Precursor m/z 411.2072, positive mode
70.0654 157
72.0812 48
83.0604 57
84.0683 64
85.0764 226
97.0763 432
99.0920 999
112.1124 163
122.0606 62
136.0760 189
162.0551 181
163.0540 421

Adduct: [M+H]+
Candidate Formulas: C19H36ClFN2S2 (+1.6 ppm), C19H30N4O4S (+2.8 ppm), C22H32FO4P (-5.6 ppm), C18H36Cl2N4S (-9.4 ppm); 98 CHNOPSFCl formulas within 10 ppm
Formula: C19H30N4O4S
Smiles: C1CCCCCN1S(=O)(=O)N1CCN(CC(=O)Nc2ccc(OC)cc2)CC1
Instrument: Bruker timsTOF Pro 2
Collision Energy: 60 eV
Ccs: 205.7
